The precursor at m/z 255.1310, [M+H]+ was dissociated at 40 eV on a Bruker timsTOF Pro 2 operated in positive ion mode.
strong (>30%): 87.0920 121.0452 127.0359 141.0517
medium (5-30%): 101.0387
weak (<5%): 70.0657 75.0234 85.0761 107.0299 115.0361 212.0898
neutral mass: 254.1231
candidate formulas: C8H14N8O2 (-1.0 ppm), C13H16F2N2O (+2.6 ppm), C11H21F2O2P (-3.9 ppm), C13H19FN2S (-6.2 ppm), C8H19FN4O2S (+9.6 ppm); 15 CHNOPSFCl formulas within 10 ppm
formula: C13H16F2N2O
smiles: O=C(CCc1ccc(F)cc1F)N1CCNCC1
name: 3-(2,4-difluorophenyl)-1-(piperazin-1-yl)propan-1-one
